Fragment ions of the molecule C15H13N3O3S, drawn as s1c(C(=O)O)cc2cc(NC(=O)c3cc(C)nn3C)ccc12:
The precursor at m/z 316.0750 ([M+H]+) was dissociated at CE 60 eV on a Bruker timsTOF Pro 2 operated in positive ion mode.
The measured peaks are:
# ABUNDANT, over 30%
165.001; 123.056 [C6H7N2O+]; 137.006; 121.011; 97.077 [C5H9N2+]; 192.013 [C9H6NO2S+]
# LESS ABUNDANT, 5 to 30%
89.040; 109.011; 133.012 [C8H5S+]; 77.040 [C6H5+]; 149.006 [C8H5OS+]; 104.051; 81.046 [C4H5N2+]
# LOW ABUNDANCE, up to 5%
109.040 [C5H5N2O+]; 148.022 [C8H6NS+]; 82.054 [C4H6N2+]; 146.990 [C8H3OS+]; 95.061 [C5H7N2+]; 147.014 [C8H5NS+]
